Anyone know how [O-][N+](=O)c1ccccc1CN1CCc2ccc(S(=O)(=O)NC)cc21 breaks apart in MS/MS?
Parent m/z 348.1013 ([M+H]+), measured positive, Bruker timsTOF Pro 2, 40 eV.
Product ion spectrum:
78.0467 = 21 C6H6+, 116.0501 = 6 C8H6N+, 117.0580 = 18 C8H7N+, 118.0660 = 97 C8H8N+, 119.0738 = 100 C8H9N+, 120.0454 = 5 C7H6NO+, 136.0403 = 30 C7H6NO2+, 147.0928 = 15 C9H11N2+,
183.0357 = 9 C8H9NO2S+, 206.0926 = 6, 207.0935 = 7, 208.0990 = 4, 209.1064 = 5 C14H13N2+, 212.0618 = 44 C9H12N2O2S+, 235.0871 = 13 C15H11N2O+, 236.0932 = 9
Ion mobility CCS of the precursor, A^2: 175.5
